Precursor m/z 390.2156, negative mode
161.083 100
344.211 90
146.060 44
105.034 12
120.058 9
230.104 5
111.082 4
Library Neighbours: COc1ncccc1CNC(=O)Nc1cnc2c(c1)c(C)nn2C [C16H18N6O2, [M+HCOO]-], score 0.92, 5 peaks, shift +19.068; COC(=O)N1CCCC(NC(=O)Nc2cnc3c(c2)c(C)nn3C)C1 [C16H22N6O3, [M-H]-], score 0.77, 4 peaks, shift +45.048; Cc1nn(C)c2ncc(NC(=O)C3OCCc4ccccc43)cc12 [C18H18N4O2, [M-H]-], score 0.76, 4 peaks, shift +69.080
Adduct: [M+HCOO]-
Formula: C18H27N5O2
Rdbe: 8
Smiles: Cc1nn(C)c2ncc(NC(=O)NCCOC3CCCCC3C)cc12
Instrument: Bruker timsTOF Pro 2
Collision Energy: 20/40/60 eV combined
Ccs: 202.7
